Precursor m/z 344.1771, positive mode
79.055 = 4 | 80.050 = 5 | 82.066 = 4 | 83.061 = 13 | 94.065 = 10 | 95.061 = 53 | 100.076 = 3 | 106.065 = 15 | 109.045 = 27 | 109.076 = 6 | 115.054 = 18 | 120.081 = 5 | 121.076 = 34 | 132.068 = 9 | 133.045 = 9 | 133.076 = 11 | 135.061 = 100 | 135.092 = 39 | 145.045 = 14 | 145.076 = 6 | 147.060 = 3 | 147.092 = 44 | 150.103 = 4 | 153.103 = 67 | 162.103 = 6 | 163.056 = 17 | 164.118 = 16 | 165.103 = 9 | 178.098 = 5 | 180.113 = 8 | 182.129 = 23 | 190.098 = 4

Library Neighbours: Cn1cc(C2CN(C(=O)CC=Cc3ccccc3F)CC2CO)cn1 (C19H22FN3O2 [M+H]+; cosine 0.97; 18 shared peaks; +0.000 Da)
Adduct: [M+H]+
Neutral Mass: 343.1696
Formula: C19H22FN3O2
Precursor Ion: C19H23FN3O2+
Smiles: Cn1cc(C2CN(C(=O)CC=Cc3ccc(F)cc3)CC2CO)cn1
Name: 4-(4-fluorophenyl)-1-[(3S,4R)-3-(hydroxymethyl)-4-(1-methyl-1H-pyrazol-4-yl)pyrrolidin-1-yl]but-3-en-1-one
Instrument: Bruker timsTOF Pro 2
Collision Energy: 40 eV
Ccs: 192.3
